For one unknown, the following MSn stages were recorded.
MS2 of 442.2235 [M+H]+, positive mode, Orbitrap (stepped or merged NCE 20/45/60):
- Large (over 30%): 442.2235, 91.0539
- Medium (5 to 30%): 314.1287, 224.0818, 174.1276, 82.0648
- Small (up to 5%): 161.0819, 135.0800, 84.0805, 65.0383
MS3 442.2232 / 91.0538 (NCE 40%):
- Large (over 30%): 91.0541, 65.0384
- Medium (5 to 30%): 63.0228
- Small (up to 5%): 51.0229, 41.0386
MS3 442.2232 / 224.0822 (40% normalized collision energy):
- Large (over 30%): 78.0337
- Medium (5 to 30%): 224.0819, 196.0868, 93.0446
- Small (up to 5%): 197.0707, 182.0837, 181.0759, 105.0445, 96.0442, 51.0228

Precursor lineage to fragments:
C26H28N5O2+, minus C19H21N5O2 gives C7H7+
C26H28N5O2+, minus C13H18N2O gives C13H10N3O+
{"formula": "C26H27N5O2", "smiles": "O=C(Cn1c(=O)n(-c2ccccc2)c2ncccc21)NC1CCN(Cc2ccccc2)CC1", "name": "N-(1-BENZYLPIPERIDIN-4-YL)-2-{2-OXO-3-PHENYL-1H,2H,3H-IMIDAZO[4,5-B]PYRIDIN-1-YL}ACETAMIDE"}
